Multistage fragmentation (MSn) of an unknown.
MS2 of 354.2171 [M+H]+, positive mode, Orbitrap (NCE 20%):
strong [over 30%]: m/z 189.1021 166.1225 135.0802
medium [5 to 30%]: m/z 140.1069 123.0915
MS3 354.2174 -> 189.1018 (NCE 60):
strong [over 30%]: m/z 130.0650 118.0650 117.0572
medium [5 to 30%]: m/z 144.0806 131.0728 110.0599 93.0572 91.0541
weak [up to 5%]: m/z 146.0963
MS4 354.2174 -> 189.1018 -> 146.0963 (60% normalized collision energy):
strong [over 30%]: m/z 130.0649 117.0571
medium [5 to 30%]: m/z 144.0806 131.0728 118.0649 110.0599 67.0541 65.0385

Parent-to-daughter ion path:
C21H28N3O2+ -(C10H15NO)-> C11H13N2O+ -(CHNO)-> C10H12N+
formula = C21H27N3O2
smiles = COc1ccc(C)cc1CN(C)C(=O)NCC1(c2ccccn2)CCC1
